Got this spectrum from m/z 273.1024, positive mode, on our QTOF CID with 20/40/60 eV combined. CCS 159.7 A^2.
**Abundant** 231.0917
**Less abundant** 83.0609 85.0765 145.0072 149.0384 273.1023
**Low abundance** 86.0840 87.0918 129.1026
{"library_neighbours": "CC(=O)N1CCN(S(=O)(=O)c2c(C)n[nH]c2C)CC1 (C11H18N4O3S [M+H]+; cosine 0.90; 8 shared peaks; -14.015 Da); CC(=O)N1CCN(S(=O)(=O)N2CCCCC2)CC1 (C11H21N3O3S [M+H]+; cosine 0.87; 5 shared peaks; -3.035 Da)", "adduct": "[M+H]+", "candidate_formulas": "C11H22Cl2O3 (+1.9 ppm), C10H16N4O3S (+3.0 ppm), C9H20O7S (+7.9 ppm), C12H17ClN2O3 (+8.6 ppm); 32 CHNOPSFCl formulas within 10 ppm", "formula": "C10H16N4O3S", "fragments": "231.0917 C8H15N4O2S+; 149.0384 C4H9N2O2S+; 145.0072 C4H5N2O2S+; 85.0765 C4H9N2+; 83.0609 C4H7N2+", "rdbe": "5", "smiles": "CC(=O)N1CCN(S(=O)(=O)c2cn[nH]c2C)CC1"}
